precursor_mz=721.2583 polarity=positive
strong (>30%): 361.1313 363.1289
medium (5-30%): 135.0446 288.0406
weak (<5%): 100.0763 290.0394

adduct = [2M+H]+
neutral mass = 360.1241
formula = C19H21ClN2O3
smiles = CCN(CC)C(=O)c1ccc(NC(=O)c2ccccc2OC)cc1Cl
name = 2-chloro-N,N-diethyl-4-(2-methoxybenzamido)benzamide
instrument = Bruker timsTOF Pro 2
collision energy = 20/40/60 eV combined
ccs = 260.1
